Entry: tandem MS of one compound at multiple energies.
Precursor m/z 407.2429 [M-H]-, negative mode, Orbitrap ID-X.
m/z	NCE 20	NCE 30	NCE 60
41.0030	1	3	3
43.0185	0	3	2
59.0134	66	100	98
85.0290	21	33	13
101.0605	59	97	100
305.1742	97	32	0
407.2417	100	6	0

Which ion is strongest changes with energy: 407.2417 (C23H35O6-) at the low end, 101.0605 (C5H9O2-) at the high end.
Assign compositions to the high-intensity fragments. 305.1742 C18H25O4-; 101.0605 C5H9O2-; 85.0290 C4H5O2-; 59.0134 C2H3O2-
Anyone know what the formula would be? C23H36O6
Q: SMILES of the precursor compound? CCC(C)C(=O)OC1CCC=C2C=CC(C)C(CCC(O)CC(O)CC(=O)O)C21
Q: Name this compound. Mevinic acid
Which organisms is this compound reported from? Penicillium javanicum, Penicillium citrinum
